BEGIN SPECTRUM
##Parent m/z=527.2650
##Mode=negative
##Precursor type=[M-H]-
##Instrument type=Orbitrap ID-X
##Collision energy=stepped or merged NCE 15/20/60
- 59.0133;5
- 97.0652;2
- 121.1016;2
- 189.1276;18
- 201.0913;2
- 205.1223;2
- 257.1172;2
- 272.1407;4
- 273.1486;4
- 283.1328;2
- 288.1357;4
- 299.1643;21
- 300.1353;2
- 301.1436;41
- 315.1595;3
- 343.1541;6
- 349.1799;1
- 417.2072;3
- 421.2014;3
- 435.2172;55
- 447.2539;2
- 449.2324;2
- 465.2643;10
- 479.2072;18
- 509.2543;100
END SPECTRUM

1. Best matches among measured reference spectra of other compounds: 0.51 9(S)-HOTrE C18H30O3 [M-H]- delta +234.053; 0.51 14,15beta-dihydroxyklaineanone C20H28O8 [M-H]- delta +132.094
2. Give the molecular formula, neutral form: C30H40O8
3. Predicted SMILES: C1CC(=O)C(C)(C)C2CC(=O)C3=C(C(=O)C(O)C4(C)C(C(C)CC(=O)CC(C)C(=O)O)CC(=O)C34C)C12C
4. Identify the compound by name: Deacetyl ganoderic acid F
